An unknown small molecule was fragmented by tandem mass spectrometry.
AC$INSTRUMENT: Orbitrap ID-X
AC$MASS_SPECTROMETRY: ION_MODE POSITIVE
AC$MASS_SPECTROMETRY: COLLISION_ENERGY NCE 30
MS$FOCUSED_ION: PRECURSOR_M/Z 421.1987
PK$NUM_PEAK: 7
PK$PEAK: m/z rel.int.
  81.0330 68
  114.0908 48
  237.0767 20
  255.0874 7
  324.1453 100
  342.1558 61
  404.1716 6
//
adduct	[M+H]+
neutral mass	420.1910
fragments	404.1716 C22H22N5O3+, 324.1453 C17H18N5O2+, 237.0767 C13H9N4O+, 114.0908 C6H12NO+, 81.0330 C5H5O+
formula	C22H24N6O3
smiles	o1cccc1CNC(=O)c1c(N)n(CCN2CCOCC2)c2nc3ccccc3nc12
